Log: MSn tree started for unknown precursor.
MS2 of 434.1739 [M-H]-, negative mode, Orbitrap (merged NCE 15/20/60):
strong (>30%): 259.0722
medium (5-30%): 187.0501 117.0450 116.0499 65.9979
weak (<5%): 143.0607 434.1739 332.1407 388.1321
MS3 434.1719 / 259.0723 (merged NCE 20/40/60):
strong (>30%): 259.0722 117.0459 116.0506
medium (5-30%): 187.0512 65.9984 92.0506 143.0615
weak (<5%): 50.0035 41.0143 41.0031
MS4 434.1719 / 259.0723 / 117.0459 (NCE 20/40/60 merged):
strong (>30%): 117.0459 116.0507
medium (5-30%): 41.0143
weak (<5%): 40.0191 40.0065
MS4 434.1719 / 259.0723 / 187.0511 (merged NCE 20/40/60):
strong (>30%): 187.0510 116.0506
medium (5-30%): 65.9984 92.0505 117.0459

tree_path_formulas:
C24H24N3O5-, minus C11H13NO gives C13H11N2O4-, minus C3H4O2 gives C10H7N2O2-
Formula: C24H25N3O5
Smiles: CCOC(=O)c1nn(-c2ccccc2)c(=O)cc1OCC(=O)Nc1ccc(C(C)C)cc1
